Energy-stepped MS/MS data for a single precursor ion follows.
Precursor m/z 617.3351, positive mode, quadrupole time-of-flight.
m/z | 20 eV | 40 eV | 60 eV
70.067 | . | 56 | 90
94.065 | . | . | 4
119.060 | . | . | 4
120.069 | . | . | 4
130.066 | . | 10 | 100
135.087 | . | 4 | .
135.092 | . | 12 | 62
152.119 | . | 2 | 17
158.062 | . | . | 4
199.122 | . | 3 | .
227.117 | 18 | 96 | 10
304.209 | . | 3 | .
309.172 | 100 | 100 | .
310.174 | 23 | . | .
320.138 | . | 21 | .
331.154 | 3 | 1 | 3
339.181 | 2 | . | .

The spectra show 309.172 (C18H21N4O+) as the strongest signal at low energy, with 130.066 (C9H8N+) taking its place at high energy.
- Adduct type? [2M+H]+
- Proposed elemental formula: C18H20N4O
- 2D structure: Cn1cc(C2CCCN2C(=O)Cc2c[nH]c3ccccc23)cn1
